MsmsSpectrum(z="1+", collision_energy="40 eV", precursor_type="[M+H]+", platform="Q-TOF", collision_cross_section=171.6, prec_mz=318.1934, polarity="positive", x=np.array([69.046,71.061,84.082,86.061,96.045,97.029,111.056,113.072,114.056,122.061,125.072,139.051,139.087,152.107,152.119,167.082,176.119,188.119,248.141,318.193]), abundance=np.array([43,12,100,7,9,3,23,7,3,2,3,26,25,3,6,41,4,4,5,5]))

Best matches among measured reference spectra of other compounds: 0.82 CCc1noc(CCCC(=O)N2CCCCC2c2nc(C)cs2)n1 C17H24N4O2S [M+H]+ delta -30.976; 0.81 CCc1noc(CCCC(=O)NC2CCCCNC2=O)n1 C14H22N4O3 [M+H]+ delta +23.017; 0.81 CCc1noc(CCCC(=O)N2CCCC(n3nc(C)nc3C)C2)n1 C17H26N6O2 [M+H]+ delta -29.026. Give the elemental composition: C16H23N5O2. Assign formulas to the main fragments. 167.082 C8H11N2O2+; 139.087 C7H11N2O+; 139.051 C6H7N2O2+; 84.082 C5H10N+; 69.046 C3H5N2+. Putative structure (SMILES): CCc1noc(CCCC(=O)NC2CCCC2n2ccnc2)n1. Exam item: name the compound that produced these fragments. rac-4-(3-ethyl-1,2,4-oxadiazol-5-yl)-N-[(1R,2S)-2-(1H-imidazol-1-yl)cyclopentyl]butanamide.
